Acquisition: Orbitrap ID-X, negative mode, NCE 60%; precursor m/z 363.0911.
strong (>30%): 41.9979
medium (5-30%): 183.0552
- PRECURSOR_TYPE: [M-H]-
- Proposed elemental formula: C21H17ClN2O2
- Precursor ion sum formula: C21H16ClN2O2-
- Peak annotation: 41.9979 CNO-
- Which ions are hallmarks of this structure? 41.9979 = cyanate
- Give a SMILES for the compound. O=C(NCC(c1ccccc1Cl)c1c[nH]c2ccccc12)c1ccco1
